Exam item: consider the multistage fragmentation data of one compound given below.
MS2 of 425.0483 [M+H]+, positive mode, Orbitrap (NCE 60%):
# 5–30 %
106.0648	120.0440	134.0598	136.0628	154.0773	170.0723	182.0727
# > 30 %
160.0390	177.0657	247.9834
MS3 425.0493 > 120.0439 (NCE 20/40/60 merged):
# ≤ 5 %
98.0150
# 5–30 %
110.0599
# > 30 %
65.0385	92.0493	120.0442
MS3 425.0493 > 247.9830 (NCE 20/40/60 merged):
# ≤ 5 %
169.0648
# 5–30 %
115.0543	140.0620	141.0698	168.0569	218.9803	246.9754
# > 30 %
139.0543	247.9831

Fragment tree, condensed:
C21H18BrN2O3+ -(C14H12BrNO2)-> C7H6NO+
C21H18BrN2O3+ -(C9H9N2O2)-> C12H9BrO+
1. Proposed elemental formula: C21H17BrN2O3
2. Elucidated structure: NC(=O)c1ccc(NC(=O)COc2ccc(-c3ccccc3)cc2Br)cc1
3. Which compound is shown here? 4-({[(3-bromobiphenyl-4-yl)oxy]acetyl}amino)benzamide
